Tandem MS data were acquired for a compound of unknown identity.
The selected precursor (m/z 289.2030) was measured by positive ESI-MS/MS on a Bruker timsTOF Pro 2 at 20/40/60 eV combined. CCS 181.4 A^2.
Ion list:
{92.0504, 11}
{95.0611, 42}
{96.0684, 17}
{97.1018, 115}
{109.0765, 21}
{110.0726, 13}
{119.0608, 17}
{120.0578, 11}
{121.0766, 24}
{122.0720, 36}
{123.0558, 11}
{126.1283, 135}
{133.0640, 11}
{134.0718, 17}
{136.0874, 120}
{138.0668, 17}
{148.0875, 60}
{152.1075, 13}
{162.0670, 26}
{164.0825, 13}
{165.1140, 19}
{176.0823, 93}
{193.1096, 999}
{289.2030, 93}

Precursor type [M+H]+; M(neutral) = 289.2030 - 1.0073 = 288.1957 Da.
9 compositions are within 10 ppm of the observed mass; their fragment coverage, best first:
C16H24N4O +2.5 ppm, 99%
C9H21FN10 +7.8 ppm, 29%
C14H29N2O2P -3.3 ppm, 20%
C13H25FN4O2 -1.5 ppm, 19%
m/z 193.1096 unexplained by C9H21FN10; explained by C16H24N4O as C9H13N4O+.
The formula C16H24N4O best accounts for the observed fragments, at +2.5 ppm and RDBE 7.
Main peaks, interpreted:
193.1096 C9H13N4O+, loss of C7H12
176.0823 C9H10N3O+, loss of C7H15N
136.0874 C7H10N3+, loss of C9H15NO
126.1283 C8H16N+, loss of C8H9N3O
97.1018 C7H13+, loss of C9H12N4O
Bond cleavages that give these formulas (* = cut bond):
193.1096 *NCc1cc(-c2cnn(C)c2C)no1
176.0823 *Cc1cc(-c2cnn(C)c2C)no1
126.1283 *CNC1CCCC1(C)C
97.1018 *C1CCCC1(C)C
Hence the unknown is Cc1c(-c2cc(CNC3CCCC3(C)C)on2)cnn1C, corresponding to C16H24N4O.
